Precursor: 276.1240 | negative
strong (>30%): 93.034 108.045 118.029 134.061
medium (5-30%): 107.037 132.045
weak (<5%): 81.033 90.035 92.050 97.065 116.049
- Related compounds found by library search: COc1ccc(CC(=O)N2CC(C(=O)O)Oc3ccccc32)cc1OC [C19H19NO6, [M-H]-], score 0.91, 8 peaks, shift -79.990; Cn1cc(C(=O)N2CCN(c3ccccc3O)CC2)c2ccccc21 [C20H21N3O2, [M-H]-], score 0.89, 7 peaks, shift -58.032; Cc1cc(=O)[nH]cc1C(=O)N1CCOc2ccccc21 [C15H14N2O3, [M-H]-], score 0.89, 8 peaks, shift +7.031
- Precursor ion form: [M-H]-
- Candidate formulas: C15H19NO4 (-0.5 ppm), C10H20ClN5O2 (+2.6 ppm), C9H20N5O3P (+3.2 ppm), C8H16FN7O3 (+5.1 ppm), C13H16FN5O (-9.4 ppm); 16 CHNOPSFCl formulas within 10 ppm
- Chemical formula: C15H19NO4
- Report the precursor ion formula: C15H18NO4-
- Please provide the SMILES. CC(C)(CC(=O)O)CC(=O)N1CCOc2ccccc21
- Instrument: Bruker timsTOF Pro 2
- Collision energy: 60 eV
- Collision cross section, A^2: 175.2
